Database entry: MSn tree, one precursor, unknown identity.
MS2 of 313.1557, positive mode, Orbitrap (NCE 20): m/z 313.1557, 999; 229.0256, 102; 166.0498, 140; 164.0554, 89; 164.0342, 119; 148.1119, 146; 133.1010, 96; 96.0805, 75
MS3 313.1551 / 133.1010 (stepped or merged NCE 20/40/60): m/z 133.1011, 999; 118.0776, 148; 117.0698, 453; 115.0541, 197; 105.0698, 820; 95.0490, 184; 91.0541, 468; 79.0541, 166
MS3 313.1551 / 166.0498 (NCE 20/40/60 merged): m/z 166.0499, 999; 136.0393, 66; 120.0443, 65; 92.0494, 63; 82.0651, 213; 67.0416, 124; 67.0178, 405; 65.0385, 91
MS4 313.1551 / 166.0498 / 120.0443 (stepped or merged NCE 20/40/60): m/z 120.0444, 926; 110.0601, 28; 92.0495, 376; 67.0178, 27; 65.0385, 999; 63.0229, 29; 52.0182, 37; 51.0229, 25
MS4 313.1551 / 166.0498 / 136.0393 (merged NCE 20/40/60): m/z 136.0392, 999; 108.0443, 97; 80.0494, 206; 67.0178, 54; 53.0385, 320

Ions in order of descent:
C18H21N2O3+, minus C8H8N2O3 gives C10H13+
C18H21N2O3+, minus C10H13N gives C8H8NO3+, minus CH2O2 gives C7H6NO+
C18H21N2O3+, minus C10H13N gives C8H8NO3+, minus CH2O gives C7H6NO2+
Adduct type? [M+H]+. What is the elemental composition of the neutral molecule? C18H20N2O3. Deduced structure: c1cc(CNC(=O)c2cc(C(=O)O)cnc2C)ccc1C(C)C.
